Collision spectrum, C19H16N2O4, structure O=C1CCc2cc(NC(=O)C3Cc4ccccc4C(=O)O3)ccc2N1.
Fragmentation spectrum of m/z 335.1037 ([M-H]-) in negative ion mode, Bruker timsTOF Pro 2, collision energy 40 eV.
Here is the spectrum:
{133.0409, 6} <C7H5N2O->; {159.0571, 10} <C9H7N2O->; {160.0641, 7} <C9H8N2O->; {161.0727, 68} <C9H9N2O->; {169.0409, 7} <C10H5N2O->; {185.0352, 3} <C10H5N2O2->; {185.0723, 9} <C11H9N2O->; {187.0513, 100} <C10H7N2O2->; {199.0519, 10} <C11H7N2O2->; {213.0657, 3} <C12H9N2O2->; {249.1045, 8} <C16H13N2O->; {291.1149, 14} <C18H15N2O2->
